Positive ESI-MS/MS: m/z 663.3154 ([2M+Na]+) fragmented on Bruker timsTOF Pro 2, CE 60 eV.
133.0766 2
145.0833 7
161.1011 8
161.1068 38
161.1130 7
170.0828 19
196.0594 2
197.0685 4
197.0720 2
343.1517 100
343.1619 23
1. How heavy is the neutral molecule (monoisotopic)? 320.1637
2. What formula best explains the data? C19H20N4O
3. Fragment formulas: 343.1517 C19H20N4NaO+; 197.0685 C10H10N2NaO+; 161.1068 C10H13N2+
4. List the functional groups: aniline nitrogen; benzene ring
5. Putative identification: 1-methyl-4-{[5-(4-methylphenyl)-1,3,4-oxadiazol-2-yl]methyl}-1,2,3,4-tetrahydroquinoxaline
6. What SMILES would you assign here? Cc1ccc(-c2nnc(CN3CCN(C)c4ccccc43)o2)cc1
